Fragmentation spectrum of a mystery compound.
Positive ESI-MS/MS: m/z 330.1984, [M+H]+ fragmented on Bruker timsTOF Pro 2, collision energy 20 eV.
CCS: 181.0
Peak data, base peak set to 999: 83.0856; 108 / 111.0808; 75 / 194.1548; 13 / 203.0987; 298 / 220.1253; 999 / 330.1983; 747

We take [M+H]+, so the intact neutral weighs 330.1984 - 1.0073 = 329.1911 Da.
Tolerance 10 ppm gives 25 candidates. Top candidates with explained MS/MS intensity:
C16H25F2N3O2 -1.1 ppm, 100%
C19H24FN3O +2.4 ppm, 100%
C11H23N9O3 -3.8 ppm, 100%
C14H27N5O2S +7.8 ppm, 100%
The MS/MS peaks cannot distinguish C19H24FN3O from C11H23N9O3. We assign C19H24FN3O (+2.4 ppm error, RDBE 9).
Consistent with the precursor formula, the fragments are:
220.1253 C12H15FN3+, loss of C7H10O
203.0987 C12H12FN2+, loss of C7H13NO
111.0808 C7H11O+, loss of C12H14FN3
83.0856 C6H11+, loss of C13H14FN3O
For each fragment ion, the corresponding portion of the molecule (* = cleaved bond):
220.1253 *NC1CCN(c2ccc(F)cc2C#N)CC1
203.0987 *C1CCN(c2ccc(F)cc2C#N)CC1
111.0808 *C(=O)CC1CCCC1
83.0856 *CC1CCCC1
Top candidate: N-[1-(2-cyano-4-fluorophenyl)piperidin-4-yl]-2-cyclopentylacetamide, C19H24FN3O, SMILES N#Cc1cc(F)ccc1N1CCC(NC(=O)CC2CCCC2)CC1
